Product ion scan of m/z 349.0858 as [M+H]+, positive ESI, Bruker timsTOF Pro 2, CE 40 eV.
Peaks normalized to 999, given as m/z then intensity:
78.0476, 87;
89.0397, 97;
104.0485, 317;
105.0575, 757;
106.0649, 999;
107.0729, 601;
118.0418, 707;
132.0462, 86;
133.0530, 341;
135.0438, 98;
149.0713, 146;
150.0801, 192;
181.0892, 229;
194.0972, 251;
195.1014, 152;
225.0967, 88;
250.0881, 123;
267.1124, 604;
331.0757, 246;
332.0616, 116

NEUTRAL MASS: 348.0780
PRECURSOR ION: C16H17N2O5S+
FRAGMENTS: 133.0530 C8H7NO+; 118.0418 C8H6O+; 107.0729 C7H9N+; 106.0649 C7H8N+; 105.0575 C7H7N+
FORMULA: C16H16N2O5S
RDBE: 10
GROUPS: carboxylic acid, amide, aniline nitrogen, sulfonamide, benzene ring
SMILES: c1c(S(=O)(=O)Nc2ccc(C(N)=O)cc2C)ccc(C(=O)O)c1C
NAME: 4-[(4-carbamoyl-2-methylphenyl)sulfamoyl]-2-methylbenzoic acid
